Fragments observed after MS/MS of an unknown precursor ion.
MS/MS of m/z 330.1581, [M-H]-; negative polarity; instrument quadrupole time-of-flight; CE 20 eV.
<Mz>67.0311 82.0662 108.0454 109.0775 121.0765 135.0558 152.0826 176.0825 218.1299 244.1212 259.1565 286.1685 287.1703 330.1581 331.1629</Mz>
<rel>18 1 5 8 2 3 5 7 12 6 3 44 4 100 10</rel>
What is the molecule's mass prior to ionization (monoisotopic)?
331.1644
Formula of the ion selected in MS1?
C16H20N5O3-
Major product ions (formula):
286.1685 C15H20N5O-; 244.1212 C12H14N5O-; 218.1299 C12H16N3O-; 176.0825 C9H10N3O-; 152.0826 C7H10N3O-; 109.0775 C6H9N2-; 108.0454 C6H6NO-; 67.0311 C3H3N2-
Give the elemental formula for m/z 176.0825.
C9H10N3O-
In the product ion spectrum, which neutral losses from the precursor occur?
CO2 (carbon dioxide) to 286.1685
What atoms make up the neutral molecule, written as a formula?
C16H21N5O3
What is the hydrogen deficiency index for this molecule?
9
Which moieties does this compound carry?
carboxylic acid; amide; piperidine; pyrazole
Known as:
1-[1-(1-propyl-1H-pyrazole-5-carbonyl)piperidin-4-yl]-1H-pyrazole-4-carboxylic acid
Elucidated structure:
CCCn1nccc1C(=O)N1CCC(n2cc(C(=O)O)cn2)CC1
